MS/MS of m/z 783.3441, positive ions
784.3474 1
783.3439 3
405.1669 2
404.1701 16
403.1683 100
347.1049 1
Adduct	[2M+Na]+
Formula	C19H28N2O4S
Instrument	Bruker timsTOF Pro 2
Collision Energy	20 eV
Ccs	270.8
